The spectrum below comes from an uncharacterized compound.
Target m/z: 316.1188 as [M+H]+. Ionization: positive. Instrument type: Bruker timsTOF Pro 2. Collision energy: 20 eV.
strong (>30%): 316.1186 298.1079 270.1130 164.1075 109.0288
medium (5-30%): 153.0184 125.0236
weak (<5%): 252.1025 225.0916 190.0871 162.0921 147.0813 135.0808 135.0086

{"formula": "C17H17NO5", "smiles": "COc1ccc2c(c1)CN(C(=O)c1ccoc1CC(=O)O)CC2", "name": "2-[3-(7-methoxy-1,2,3,4-tetrahydroisoquinoline-2-carbonyl)furan-2-yl]acetic acid"}
